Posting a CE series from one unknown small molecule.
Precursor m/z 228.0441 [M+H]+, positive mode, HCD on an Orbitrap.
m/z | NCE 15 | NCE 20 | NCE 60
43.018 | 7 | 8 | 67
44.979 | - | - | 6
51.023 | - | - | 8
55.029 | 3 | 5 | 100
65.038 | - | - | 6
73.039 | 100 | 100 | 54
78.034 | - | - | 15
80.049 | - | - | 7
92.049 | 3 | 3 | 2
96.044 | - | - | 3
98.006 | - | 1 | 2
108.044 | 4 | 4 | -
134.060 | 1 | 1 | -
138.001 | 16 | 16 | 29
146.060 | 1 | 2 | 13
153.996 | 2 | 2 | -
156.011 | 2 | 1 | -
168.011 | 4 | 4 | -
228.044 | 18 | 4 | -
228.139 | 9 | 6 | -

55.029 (C2H3N2+) becomes the base peak at high energy, while 73.039 (C2H5N2O+) holds that role at low energy.
FRAGMENTS	138.001 C6H4NOS+; 78.034 C5H4N+; 73.039 C2H5N2O+; 55.029 C2H3N2+; 43.018 C2H3O+
FORMULA	C8H9N3O3S
SMILES	NNC(=O)CSc1ccccc1[N+](=O)[O-]
